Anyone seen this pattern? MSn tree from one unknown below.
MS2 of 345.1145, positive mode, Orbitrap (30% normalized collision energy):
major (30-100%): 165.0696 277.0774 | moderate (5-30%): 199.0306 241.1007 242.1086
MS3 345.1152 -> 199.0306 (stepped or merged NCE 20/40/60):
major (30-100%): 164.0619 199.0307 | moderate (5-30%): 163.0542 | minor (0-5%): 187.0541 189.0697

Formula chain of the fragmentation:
C22H18ClN2+ -(C9H10N2)-> C13H8Cl+
In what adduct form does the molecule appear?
[M+H]+
Formula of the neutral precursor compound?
C22H17ClN2
Which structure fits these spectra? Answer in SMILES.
Clc1ccccc1C(c1ccccc1)(c1ccccc1)n1ccnc1
Library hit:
clotrimazole
